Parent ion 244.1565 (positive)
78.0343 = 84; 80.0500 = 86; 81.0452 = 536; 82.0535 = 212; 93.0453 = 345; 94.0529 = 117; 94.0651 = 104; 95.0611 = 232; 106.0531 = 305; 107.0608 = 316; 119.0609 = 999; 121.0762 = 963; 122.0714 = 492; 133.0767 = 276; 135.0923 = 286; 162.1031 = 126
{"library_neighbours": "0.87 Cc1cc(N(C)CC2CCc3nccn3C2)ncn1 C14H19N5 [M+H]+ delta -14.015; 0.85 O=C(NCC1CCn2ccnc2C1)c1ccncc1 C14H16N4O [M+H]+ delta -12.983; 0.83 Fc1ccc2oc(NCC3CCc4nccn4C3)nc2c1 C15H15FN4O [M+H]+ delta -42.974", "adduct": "[M+H]+", "formula": "C13H17N5", "name": "N-({5H,6H,7H,8H-imidazo[1,2-a]pyridin-6-yl}methyl)-6-methylpyrimidin-4-amine", "smiles": "Cc1cc(NCC2CCc3nccn3C2)ncn1", "instrument": "Bruker timsTOF Pro 2", "collision_energy": "60 eV", "ccs": "157.4"}
